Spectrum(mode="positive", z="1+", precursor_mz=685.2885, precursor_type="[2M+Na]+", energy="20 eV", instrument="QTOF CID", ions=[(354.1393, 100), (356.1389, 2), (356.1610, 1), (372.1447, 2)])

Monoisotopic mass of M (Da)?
331.1496
What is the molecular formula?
C18H19F2N3O
Identify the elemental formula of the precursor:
C36H38F4N6NaO2+
Index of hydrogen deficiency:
10
